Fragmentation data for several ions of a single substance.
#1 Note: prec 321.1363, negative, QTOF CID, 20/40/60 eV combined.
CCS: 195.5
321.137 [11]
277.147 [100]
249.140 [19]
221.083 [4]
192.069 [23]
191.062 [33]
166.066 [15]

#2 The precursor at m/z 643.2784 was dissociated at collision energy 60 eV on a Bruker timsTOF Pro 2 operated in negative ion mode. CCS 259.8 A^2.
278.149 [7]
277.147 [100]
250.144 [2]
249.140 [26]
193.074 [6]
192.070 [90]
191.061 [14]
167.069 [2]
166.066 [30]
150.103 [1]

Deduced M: 322.1436 from 321.1363 as [M-H]-; 322.1428 from 643.2784 as [2M-H]-.
Formula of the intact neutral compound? C18H18N4O2. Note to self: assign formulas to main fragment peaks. from the [2M-H]- precursor, 277.147 C17H17N4-; 166.066 C12H8N-. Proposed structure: CC(C)(C)n1cc(C=Cc2cc(C(=O)O)c3ccccc3n2)nn1.
